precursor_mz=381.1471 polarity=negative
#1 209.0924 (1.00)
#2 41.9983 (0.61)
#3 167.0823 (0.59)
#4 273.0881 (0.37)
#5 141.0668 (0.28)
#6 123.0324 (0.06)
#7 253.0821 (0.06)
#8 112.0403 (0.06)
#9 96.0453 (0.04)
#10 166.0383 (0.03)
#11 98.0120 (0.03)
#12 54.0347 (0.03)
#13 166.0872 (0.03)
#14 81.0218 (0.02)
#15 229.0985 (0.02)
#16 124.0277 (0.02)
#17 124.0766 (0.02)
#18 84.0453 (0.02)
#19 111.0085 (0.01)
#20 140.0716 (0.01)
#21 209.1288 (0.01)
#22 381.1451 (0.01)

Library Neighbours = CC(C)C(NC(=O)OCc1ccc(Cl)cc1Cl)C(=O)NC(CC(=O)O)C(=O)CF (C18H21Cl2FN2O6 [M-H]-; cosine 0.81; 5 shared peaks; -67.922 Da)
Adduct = [M-H]-
Candidate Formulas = C10H25ClF2N6O5 (+0.2 ppm), C18H23FN2O6 (+0.9 ppm), C13H26F4N2O4S (-1.5 ppm), C19H19FN6O2 (-2.6 ppm); 54 CHNOPSFCl formulas within 5 ppm
Formula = C18H23FN2O6
Smiles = c1cccc(COC(=O)NC(C(=O)NC(CC(=O)O)C(=O)CF)C(C)C)c1
Instrument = Orbitrap ID-X, MSn scans merged into one pseudo-MS2
Collision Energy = stepped or merged NCE 15/20/40/60
